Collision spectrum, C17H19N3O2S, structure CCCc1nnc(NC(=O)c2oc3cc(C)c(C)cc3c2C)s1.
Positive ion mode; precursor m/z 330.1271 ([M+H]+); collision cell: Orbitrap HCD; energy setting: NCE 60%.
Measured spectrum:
mzs <- c(91.054, 115.054, 116.062, 128.062, 129.070, 131.085, 159.080, 187.075)
intensities <- c(12, 2, 9, 3, 3, 27, 3, 100)
assignment <- c(NA, "C9H7+", "C9H8+", "C10H8+", "C10H9+", "C10H11+", "C11H11O+", "C12H11O2+")
